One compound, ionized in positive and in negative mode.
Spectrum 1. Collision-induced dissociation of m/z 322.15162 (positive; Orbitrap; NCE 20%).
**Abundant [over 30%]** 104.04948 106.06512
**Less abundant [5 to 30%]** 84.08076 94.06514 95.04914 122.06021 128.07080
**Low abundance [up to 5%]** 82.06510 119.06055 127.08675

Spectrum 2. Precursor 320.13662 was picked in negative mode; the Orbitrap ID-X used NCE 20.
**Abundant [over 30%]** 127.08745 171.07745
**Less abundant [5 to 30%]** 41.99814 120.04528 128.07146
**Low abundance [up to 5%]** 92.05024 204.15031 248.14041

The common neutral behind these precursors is 321.1443 from 322.15162 as [M+H]+; 321.1439 from 320.13662 as [M-H]-.
formula	C14H19N5O4
fragments	from the [M-H]- precursor, 171.07745 C7H11N2O3-; 128.07146 C6H10NO2-; 127.08745 C6H11N2O-; 120.04528 C7H6NO-; 41.99814 CNO-
smiles	[N-]=[N+]=Nc1ccccc1COC(=O)NCCCCC(N)C(=O)O
